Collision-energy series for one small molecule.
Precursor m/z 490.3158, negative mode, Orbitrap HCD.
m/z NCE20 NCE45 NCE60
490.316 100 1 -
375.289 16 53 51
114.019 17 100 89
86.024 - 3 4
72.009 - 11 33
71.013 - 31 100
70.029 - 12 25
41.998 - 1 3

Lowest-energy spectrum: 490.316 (C28H44NO6-) on top. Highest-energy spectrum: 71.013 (C3H3O2-) on top.
adduct	[M-H]-
fragments	375.289 C24H39O3-, 114.019 C4H4NO3-, 72.009 C2H2NO2-, 71.013 C3H3O2-, 70.029 C3H4NO-
formula	C28H45NO6
smiles	CC(CCC(=O)O)C1CCC2C3CCC4CC(OC(=O)C(N)CC(=O)O)CCC4(C)C3CCC12C
name	alpha-2,3-sialyltransferase-IN-1
